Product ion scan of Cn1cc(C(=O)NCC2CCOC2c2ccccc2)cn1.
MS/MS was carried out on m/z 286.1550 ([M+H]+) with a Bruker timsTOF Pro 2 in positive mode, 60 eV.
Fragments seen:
109.0402 | 999 <C5H5N2O+>
128.0627 | 121 <C10H8+>
105.0707 | 65 <C8H9+>
82.0285 | 50 <C4H4NO+>
91.0545 | 38 <C7H7+>
115.0548 | 32 <C9H7+>
Ion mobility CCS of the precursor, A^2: 168.6
